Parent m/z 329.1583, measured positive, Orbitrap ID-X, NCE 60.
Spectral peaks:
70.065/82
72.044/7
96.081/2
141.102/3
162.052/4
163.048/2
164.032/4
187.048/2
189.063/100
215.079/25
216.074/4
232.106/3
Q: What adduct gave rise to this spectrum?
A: [M+H]+
Q: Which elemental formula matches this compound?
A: C15H19F3N4O
Q: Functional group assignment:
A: lactam; tertiary amine; aniline nitrogen; pyridine; piperazine; trifluoromethyl
Q: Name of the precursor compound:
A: 3-{4-[5-(trifluoromethyl)pyridin-2-yl]piperazin-1-yl}piperidin-2-one
Q: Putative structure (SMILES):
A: O=C1NCCCC1N1CCN(c2ccc(C(F)(F)F)cn2)CC1
